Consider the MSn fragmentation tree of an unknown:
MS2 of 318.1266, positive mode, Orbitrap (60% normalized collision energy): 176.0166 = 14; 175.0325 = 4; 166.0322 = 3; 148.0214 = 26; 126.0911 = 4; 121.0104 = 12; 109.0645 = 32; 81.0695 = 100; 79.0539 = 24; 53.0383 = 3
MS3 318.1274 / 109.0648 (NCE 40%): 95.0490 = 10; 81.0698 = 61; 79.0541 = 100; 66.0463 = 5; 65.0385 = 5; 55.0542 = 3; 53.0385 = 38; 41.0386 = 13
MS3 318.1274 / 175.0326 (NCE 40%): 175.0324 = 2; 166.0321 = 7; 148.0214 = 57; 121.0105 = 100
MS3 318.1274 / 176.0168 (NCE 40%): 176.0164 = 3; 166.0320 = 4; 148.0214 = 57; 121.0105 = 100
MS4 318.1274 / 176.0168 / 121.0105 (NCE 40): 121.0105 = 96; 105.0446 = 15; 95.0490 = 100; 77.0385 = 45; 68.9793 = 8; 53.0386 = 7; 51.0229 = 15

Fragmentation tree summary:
C16H20N3O2S+, minus C9H11N3OS gives C7H9O+
C16H20N3O2S+, minus C7H13NO2 gives C9H7N2S+
C16H20N3O2S+, minus C7H14N2O gives C9H6NOS+, minus C2HNO gives C7H5S+
- Name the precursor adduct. [M+H]+
- What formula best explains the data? C16H19N3O2S
- 2D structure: NC(=O)C1CCCCC1NC(=O)Cc1nsc2ccccc12
